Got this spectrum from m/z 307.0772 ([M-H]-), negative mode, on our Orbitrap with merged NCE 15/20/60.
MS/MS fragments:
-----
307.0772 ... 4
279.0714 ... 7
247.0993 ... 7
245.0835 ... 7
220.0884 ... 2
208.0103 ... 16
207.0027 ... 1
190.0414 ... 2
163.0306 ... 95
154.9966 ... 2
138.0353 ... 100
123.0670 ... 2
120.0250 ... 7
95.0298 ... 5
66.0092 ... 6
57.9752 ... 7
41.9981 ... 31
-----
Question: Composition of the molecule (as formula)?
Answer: C12H13FN6OS
Question: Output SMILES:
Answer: CCCn1nnc(NC(=S)NC(=O)c2ccc(F)cc2)n1
